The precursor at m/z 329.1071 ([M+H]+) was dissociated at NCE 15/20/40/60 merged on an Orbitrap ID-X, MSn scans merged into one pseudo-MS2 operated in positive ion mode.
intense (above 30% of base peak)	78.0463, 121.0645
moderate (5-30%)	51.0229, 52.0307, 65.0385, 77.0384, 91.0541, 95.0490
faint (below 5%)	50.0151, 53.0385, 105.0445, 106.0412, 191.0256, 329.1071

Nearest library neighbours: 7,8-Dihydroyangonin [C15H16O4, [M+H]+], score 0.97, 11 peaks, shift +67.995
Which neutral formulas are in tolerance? C24H12N2 (-0.7 ppm), C16H16N4O2S (+1.3 ppm), C14H18FN2O4P (+3.1 ppm); 31 CHNOPSFCl formulas within 5 ppm
Formula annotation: C16H16N4O2S
Major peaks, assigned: 121.0645 C8H9O+; 95.0490 C6H7O+; 91.0541 C7H7+; 78.0463 C6H6+; 77.0384 C6H5+
Fingerprint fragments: 121.0645 = methoxybenzyl; 91.0541 = benzyl/tropylium; 77.0384 = phenyl
Structure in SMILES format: COc1ccc(Cn2cc(CNC(=O)c3cccs3)nn2)cc1
